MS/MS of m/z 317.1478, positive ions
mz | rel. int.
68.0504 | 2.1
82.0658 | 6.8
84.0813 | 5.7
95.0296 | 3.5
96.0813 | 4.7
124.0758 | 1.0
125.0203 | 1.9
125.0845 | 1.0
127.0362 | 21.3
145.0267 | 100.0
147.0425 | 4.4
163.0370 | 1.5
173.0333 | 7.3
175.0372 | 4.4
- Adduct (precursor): [M+H]+
- Molecular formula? C15H19F3N2O2
- Assign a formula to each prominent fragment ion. 175.0372 C8H6F3O+, 147.0425 C7H6F3+, 145.0267 C7H4F3+, 96.0813 C6H10N+, 84.0813 C5H10N+, 82.0658 C5H8N+
- Assigned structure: CNC1CCCN(C(=O)COc2ccc(C(F)(F)F)cc2)C1
- Identity: 1-[3-(methylamino)piperidin-1-yl]-2-[4-(trifluoromethyl)phenoxy]ethan-1-one
- MS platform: Bruker timsTOF Pro 2
- Collision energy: 60 eV
- CCS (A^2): 165.1
